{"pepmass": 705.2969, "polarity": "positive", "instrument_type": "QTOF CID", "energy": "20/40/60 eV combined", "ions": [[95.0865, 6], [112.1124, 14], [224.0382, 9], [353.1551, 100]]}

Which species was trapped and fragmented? [2M+H]+
What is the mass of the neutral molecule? 352.1457
Formula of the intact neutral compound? C17H24N2O4S
Which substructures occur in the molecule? lactam; sulfonamide; benzene ring
SMILES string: CC1(C)COC(CNS(=O)(=O)c2ccc3c(c2)CCCC(=O)N3)C1
Library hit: N-[(4,4-dimethyloxolan-2-yl)methyl]-2-oxo-2,3,4,5-tetrahydro-1H-1-benzazepine-7-sulfonamide
